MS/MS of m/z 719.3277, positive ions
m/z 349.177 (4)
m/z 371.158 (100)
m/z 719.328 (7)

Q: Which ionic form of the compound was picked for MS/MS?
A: [2M+Na]+
Q: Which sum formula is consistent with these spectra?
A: C18H24N2O5
Q: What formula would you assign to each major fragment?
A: 371.158 C18H24N2NaO5+
Q: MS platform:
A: Bruker timsTOF Pro 2
Q: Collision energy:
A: 20 eV
Q: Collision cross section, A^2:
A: 271.1
